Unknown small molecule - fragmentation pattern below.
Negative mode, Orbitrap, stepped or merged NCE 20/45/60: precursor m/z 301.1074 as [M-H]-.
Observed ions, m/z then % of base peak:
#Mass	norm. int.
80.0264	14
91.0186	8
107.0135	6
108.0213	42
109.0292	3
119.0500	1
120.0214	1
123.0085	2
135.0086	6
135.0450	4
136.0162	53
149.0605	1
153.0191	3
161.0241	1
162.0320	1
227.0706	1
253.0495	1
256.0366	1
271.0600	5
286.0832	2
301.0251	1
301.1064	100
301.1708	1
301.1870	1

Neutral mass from [M-H]-: 301.1074 + 1.0073 = 302.1147 Da.
With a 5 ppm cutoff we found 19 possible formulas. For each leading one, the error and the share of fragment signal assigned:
C11H19N4O4P +0.9 ppm, 100%
C15H20F2O2S -1.8 ppm, 100%
C17H18O5 -2.5 ppm, 99%
C10H15FN6O4 +2.6 ppm, 100%
C10H18N6O3S -4.7 ppm, 100%
Equal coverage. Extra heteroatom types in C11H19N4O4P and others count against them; C17H18O5 stands (-2.5 ppm, RDBE 9).
Given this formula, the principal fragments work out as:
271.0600 C15H11O5-, loss of C2H6
136.0162 C7H4O3-, loss of C10H13O2
135.0086 C7H3O3-, loss of C10H14O2
108.0213 C6H4O2-, loss of C11H13O3
107.0135 C6H3O2-, loss of C11H14O3
91.0186 C6H3O-, loss of C11H14O4
80.0264 C5H4O-, loss of C12H13O4
Each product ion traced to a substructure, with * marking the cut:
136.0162 *C(=O)c1ccc(O)cc1O
135.0086 *C(=O)c1ccc(O)cc1O
108.0213 *c1ccc(O)cc1O
107.0135 *c1ccc(O)cc1O
Result: 1-(2,4-dihydroxyphenyl)-2-(3,5-dimethoxyphenyl)propan-1-one | C17H18O5 | COc1cc(OC)cc(C(C)C(=O)c2ccc(O)cc2O)c1
Class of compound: Phenylpropanoids and polyketides > Alpha-methyldeoxybenzoin flavonoids
